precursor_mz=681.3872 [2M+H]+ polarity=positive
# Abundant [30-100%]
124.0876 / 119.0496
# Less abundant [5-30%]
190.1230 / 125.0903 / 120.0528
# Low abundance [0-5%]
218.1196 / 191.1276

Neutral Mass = 340.1899
Formula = C19H24N4O2
Groups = amide; benzene ring; pyrazole
Smiles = Cc1ccccc1C(=O)NC(C(=O)N1CCc2[nH]ncc2C1)C(C)C
Instrument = Bruker timsTOF Pro 2
Collision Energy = 60 eV
Ccs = 255.8
